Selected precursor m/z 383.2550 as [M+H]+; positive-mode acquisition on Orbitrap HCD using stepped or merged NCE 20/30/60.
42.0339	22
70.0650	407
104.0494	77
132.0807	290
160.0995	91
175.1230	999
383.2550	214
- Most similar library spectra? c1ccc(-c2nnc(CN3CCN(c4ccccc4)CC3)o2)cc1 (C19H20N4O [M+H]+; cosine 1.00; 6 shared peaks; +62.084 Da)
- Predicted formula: C21H30N6O
- Are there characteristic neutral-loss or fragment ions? 70.0650 = pyrrolinium (proline/pyrrolidine immonium)
- SMILES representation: c1ccc(N2CCN(CCC(=O)N3CC(N)C(c4ccnn4C)C3)CC2)cc1
